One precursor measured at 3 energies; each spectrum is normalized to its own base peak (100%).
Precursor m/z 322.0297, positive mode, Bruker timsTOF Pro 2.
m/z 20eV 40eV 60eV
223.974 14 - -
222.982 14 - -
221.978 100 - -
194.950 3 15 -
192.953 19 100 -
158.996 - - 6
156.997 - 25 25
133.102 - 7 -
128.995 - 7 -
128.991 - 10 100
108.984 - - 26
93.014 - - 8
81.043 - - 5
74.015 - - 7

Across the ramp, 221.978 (C7H6ClFNO2S+) is the base peak at the low end and 128.991 (C6H3ClF+) at the high end.
- Which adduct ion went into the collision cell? [M+H]+
- Write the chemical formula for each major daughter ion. 221.978 C7H6ClFNO2S+, 192.953 C6H3ClFO2S+, 128.991 C6H3ClF+, 108.984 C6H2Cl+
- From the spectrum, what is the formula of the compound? C12H13ClFNO4S
- Any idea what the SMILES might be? O=C(O)CN(CC1CC1)S(=O)(=O)c1cccc(Cl)c1F
